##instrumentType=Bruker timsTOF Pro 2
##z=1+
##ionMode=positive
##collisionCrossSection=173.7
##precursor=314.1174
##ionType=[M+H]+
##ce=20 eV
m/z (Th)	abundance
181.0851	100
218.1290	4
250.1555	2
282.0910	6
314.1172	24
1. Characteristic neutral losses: CH4O (methanol) to 282.0910
2. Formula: C13H19N3O4S
3. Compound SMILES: C=CCCCS(=O)(=O)Nc1nc2n(c1C(=O)OC)CCC2
